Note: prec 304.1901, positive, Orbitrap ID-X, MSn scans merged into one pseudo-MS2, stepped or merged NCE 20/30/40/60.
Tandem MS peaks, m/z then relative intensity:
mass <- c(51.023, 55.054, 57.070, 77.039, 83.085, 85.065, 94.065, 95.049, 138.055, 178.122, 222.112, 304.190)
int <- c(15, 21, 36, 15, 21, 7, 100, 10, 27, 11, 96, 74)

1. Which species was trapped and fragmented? [M+H]+
2. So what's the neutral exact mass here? 303.1834
3. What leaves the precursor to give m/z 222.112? C6H10
4. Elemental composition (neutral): C18H25NO3
5. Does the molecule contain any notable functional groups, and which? ester, amide, benzene ring
6. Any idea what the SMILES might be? CCCCC(=O)Nc1ccc(C(=O)OC2CCCCC2)cc1
